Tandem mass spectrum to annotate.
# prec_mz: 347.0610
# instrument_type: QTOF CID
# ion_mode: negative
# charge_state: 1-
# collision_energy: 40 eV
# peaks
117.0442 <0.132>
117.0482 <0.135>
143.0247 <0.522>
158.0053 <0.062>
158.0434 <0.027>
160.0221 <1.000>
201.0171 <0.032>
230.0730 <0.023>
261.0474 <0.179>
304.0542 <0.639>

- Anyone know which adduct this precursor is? [M-H]-
- Neutral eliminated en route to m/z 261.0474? C2H2N2O2
- What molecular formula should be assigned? C18H12N4O2S
- From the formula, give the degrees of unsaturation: 15
- Give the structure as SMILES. O=C(Nc1ccc(-c2nnco2)cc1)c1csc(-c2ccccc2)n1
- Identify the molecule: N-[4-(1,3,4-oxadiazol-2-yl)phenyl]-2-phenyl-1,3-thiazole-4-carboxamide
